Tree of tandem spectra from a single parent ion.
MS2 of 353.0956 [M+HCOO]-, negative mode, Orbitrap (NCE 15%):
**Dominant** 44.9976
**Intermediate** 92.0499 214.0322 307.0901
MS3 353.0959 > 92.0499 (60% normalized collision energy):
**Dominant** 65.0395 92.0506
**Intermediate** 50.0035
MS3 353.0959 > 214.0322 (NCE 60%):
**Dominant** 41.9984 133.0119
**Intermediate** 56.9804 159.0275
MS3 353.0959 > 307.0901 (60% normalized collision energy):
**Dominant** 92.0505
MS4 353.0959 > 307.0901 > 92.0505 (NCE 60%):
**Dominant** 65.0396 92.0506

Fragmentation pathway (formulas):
C19H17N2O3S- -(C13H11NO3S)-> C6H6N-
C19H17N2O3S- -(C7H9NO2)-> C12H8NOS-
C19H17N2O3S- -(CH2O2)-> C18H15N2OS- -(C12H9NOS)-> C6H6N-
Molecular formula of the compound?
C18H16N2OS
Molecular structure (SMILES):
O=C(NCc1ccccc1-c1ccsc1)Nc1ccccc1
